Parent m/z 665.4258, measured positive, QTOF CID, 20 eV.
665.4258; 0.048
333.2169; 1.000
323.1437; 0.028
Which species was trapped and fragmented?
[2M+H]+
Formula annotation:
C19H28N2O3
Main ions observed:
333.2169 C19H29N2O3+
